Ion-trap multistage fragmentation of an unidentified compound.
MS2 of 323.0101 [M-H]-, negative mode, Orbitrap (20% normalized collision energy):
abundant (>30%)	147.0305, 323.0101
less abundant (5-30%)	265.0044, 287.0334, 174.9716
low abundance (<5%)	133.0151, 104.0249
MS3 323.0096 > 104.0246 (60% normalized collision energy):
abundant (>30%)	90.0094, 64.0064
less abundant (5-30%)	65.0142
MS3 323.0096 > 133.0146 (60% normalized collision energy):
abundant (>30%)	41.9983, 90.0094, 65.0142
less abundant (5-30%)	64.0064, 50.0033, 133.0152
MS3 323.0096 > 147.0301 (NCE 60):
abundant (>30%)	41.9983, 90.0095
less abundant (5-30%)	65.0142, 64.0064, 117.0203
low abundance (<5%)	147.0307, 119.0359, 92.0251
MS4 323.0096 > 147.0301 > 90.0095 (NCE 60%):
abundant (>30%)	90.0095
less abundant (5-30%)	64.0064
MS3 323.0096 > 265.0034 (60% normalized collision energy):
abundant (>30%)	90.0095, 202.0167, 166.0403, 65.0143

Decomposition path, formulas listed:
C13H9Cl2N4O2- -(C8H7Cl2NO2)-> C5H2N3-
C13H9Cl2N4O2- -(C8H8Cl2O)-> C5HN4O-
C13H9Cl2N4O2- -(C7H6Cl2O)-> C6H3N4O- -(C2H3NO)-> C4N3-
C13H9Cl2N4O2- -(C2H2O2)-> C11H7Cl2N4-
Formula	C13H10Cl2N4O2
Smiles	c1c(Cl)cc(C)c(OCC(=O)Nc2[nH]ncc2C#N)c1Cl
